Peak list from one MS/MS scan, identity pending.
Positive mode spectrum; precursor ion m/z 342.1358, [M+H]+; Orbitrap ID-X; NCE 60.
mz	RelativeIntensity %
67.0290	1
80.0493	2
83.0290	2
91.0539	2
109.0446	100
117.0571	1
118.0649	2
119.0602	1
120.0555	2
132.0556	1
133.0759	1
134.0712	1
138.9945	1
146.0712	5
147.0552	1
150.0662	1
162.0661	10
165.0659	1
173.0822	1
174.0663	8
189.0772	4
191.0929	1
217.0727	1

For [M+H]+ the neutral molecule weighs 342.1358 - 1.0073 = 341.1285.
formula_candidates=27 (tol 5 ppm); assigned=C17H16FN5O2; error=-0.8 ppm; rdbe=12
Assigned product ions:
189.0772 C9H9N4O+, loss of C8H8FNO
174.0663 C9H8N3O+, loss of C8H9FN2O
162.0661 C8H8N3O+, loss of C9H9FN2O
146.0712 C8H8N3+, loss of C9H9FN2O2
109.0446 C7H6F+, loss of C10H11N5O2; fluorobenzyl
The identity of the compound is O=C(NCc1ccc(F)cc1)N1CCc2nc3cc[nH]n3c(=O)c2C1, formula C17H16FN5O2.
